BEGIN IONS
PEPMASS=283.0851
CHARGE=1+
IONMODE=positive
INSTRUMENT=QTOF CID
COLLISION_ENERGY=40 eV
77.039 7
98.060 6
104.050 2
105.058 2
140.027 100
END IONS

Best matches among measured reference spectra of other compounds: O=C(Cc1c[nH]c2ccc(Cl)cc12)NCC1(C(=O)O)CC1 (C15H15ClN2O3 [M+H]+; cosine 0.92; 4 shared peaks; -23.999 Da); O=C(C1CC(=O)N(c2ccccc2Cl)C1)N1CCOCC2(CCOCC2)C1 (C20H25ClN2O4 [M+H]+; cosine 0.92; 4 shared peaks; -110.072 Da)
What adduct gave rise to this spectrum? [M+H]+
Candidate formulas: C13H15ClN2O3 (+2.5 ppm), C11H14N4O3S (-3.0 ppm), C19H10N2O (-5.3 ppm), C8H15ClF4N2O2 (+7.1 ppm), C14H10N4O3 (+9.0 ppm); 35 CHNOPSFCl formulas within 10 ppm
Elemental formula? C13H15ClN2O3
Elemental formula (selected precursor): C13H16ClN2O3+
Fragment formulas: 140.027 C7H7ClN+, 98.060 C5H8NO+, 77.039 C6H5+
Which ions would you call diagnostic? 77.039 = phenyl
Structure, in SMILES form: O=C(CNc1ccccc1Cl)NC1CC(C(=O)O)C1
Proper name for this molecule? (1s,3s)-3-{2-[(2-chlorophenyl)amino]acetamido}cyclobutane-1-carboxylic acid
